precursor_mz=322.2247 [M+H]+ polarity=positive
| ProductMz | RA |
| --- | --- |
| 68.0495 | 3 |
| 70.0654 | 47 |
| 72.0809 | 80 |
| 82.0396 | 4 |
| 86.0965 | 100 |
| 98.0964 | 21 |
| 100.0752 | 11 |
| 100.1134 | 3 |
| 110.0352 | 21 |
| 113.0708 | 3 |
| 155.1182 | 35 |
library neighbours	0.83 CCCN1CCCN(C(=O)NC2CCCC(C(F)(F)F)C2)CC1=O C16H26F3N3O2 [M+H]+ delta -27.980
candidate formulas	C13H28FN5O3 (-0.6 ppm), C15H32ClN3O2 (-2.7 ppm), C16H27N5O2 (+3.0 ppm), C16H35NOS2 (+4.4 ppm), C13H31N5O2S (-7.5 ppm); 10 CHNOPSFCl formulas within 10 ppm
formula	C16H27N5O2
precursor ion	C16H28N5O2+
fragments	155.1182 C8H15N2O+, 98.0964 C6H12N+, 86.0965 C5H12N+, 72.0809 C4H10N+, 70.0654 C4H8N+
name	N-(1-tert-butyl-1H-pyrazol-4-yl)-3-oxo-4-propyl-1,4-diazepane-1-carboxamide
smiles	CCCN1CCCN(C(=O)Nc2cnn(C(C)(C)C)c2)CC1=O
instrument	Bruker timsTOF Pro 2
collision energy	60 eV
ccs	183.8
